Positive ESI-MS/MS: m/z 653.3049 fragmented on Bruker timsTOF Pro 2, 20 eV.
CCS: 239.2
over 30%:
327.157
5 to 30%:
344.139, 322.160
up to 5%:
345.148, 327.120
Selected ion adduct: [2M+H]+
Neutral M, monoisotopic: 326.1491
What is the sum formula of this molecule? C16H18N6O2
